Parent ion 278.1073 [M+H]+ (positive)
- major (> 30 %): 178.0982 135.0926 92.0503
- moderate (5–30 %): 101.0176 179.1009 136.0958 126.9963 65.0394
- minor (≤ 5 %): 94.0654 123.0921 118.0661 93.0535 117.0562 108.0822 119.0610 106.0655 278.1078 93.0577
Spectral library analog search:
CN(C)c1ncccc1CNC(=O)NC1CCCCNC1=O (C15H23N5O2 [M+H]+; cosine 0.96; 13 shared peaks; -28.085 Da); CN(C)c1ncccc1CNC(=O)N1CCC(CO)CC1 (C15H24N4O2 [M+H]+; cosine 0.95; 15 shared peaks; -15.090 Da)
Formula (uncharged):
C12H15N5OS
Which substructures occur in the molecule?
urea, pyridine, thiazole
Canonical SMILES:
CN(C)c1ncccc1CNC(=O)Nc1nccs1
Annotated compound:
1-{[2-(dimethylamino)pyridin-3-yl]methyl}-3-(1,3-thiazol-2-yl)urea
Instrument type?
Bruker timsTOF Pro 2
CE:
20/40/60 eV combined
Collision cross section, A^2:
161.1
